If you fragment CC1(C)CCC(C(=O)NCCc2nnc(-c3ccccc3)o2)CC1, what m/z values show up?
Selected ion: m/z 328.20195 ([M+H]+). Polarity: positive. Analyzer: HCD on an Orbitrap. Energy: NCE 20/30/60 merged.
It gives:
strong, above 30% of base peak at m/z 69.06974 [C5H9+], 111.11657 [C8H15+], 146.02375, 161.07102 [C9H9N2O+], 173.07093 [C10H9N2O+], 189.06591 [C10H9N2O2+], 190.09730 [C10H12N3O+], 328.20184 [C19H26N3O2+].
medium, 5-30% at m/z 55.05421 [C4H7+], 104.04949, 105.03353, 107.04911 [C7H7O+], 118.06519 [C8H8N+], 119.06051 [C7H7N2+], 156.13801 [C9H18NO+], 166.13377 [C9H16N3+].
